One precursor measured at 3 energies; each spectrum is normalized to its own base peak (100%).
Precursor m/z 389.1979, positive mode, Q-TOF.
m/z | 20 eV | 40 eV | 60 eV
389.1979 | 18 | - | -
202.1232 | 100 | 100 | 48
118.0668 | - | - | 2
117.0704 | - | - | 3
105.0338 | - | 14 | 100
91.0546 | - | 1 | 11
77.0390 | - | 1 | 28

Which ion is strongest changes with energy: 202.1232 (C13H16NO+) at the low end, 105.0338 (C7H5O+) at the high end.
{"adduct": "[M+H]+", "formula": "C23H24N4O2", "smiles": "O=C(Nc1cnn(CC2CCCCN2C(=O)c2ccccc2)c1)c1ccccc1"}
